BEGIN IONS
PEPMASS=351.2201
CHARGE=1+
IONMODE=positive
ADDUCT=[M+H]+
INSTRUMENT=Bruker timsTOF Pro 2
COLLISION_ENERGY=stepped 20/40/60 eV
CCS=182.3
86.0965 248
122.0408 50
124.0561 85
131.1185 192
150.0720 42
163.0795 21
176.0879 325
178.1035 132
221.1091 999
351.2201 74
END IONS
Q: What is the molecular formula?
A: C18H27FN4O2
Q: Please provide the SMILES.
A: CC(C)(C)C(NC(=O)NCC1CCN(c2ccc(F)cc2)C1)C(N)=O
